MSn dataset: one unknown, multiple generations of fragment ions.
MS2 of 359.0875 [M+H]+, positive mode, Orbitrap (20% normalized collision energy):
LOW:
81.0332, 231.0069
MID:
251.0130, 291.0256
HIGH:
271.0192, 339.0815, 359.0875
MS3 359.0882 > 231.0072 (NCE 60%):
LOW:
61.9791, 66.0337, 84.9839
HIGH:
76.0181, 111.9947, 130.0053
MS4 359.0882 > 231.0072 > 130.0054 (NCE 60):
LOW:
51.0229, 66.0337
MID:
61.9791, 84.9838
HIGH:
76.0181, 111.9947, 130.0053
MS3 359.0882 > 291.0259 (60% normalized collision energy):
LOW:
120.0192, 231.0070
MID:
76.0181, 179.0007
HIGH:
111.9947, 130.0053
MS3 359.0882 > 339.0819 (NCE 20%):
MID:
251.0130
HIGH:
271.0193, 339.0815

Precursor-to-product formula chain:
C15H15ClF3N4O+ -(C5H11F3)-> C10H4ClN4O+
C15H15ClF3N4O+ -(C5H8)-> C10H7ClF3N4O+
C15H15ClF3N4O+ -(FH)-> C15H14ClF2N4O+
Formula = C15H14ClF3N4O
Smiles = O=C(NC1CCCC1)c1cnn(-c2ncccc2Cl)c1C(F)(F)F
